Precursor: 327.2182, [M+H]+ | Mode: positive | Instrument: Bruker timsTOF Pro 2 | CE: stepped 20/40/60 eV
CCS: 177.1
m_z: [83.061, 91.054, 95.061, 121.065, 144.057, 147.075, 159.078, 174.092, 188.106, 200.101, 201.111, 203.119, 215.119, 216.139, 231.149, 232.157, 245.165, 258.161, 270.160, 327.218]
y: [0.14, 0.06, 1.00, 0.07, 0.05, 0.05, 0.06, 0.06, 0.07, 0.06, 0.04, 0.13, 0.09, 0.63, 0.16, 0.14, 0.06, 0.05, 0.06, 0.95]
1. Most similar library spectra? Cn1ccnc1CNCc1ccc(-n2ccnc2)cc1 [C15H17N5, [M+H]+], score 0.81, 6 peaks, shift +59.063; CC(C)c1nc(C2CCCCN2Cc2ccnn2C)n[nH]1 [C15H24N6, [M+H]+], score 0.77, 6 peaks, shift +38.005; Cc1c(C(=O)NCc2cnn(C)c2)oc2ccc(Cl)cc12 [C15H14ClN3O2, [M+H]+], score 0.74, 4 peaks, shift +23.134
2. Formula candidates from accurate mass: C19H26N4O (+0.8 ppm), C15H31FO6 (+1.4 ppm), C14H32FN2O3P (-7.8 ppm); 22 CHNOPSFCl formulas within 10 ppm
3. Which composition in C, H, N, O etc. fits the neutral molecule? C19H26N4O
4. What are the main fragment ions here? 232.157 C14H20N2O+, 231.149 C14H19N2O+, 216.139 C14H18NO+, 95.061 C5H7N2+, 83.061 C4H7N2+
5. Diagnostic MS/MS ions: 91.054 = benzyl/tropylium
6. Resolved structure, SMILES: COc1cccc(C2C(NCc3nccn3C)CCN2C2CC2)c1
